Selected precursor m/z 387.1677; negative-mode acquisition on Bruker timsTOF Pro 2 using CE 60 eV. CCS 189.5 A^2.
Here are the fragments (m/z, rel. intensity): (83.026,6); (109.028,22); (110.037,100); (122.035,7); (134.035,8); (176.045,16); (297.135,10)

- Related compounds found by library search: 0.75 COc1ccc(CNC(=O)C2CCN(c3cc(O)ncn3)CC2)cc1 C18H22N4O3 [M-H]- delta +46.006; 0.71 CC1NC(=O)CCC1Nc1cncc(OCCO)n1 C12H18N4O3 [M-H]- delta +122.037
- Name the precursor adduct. [M+HCOO]-
- So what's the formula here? C18H22N4O3
- What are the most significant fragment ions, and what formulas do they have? 297.135 C16H17N4O2-; 176.045 C8H6N3O2-; 134.035 C6H4N3O-; 122.035 C5H4N3O-; 110.037 C4H4N3O-
- Compound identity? (4S,5R)-4-({[6-(2-hydroxyethoxy)pyrazin-2-yl]amino}methyl)-1-methyl-5-phenylpyrrolidin-2-one
- Best-matching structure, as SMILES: CN1C(=O)CC(CNc2cncc(OCCO)n2)C1c1ccccc1
